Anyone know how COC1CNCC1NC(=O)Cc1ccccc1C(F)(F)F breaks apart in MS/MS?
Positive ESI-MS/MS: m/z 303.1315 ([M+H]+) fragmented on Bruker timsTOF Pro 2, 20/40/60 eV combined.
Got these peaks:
Peak	Product m/z	Rel. Int.	Annotation
1	68.0503	28	C4H6N+
2	109.0454	17
3	116.0500	13	C8H6N+
4	117.1027	7	C5H13N2O+
5	159.0420	51	C8H6F3+
6	184.0577	7
7	271.1058	21	C13H14F3N2O+
8	303.1323	100	C14H18F3N2O2+
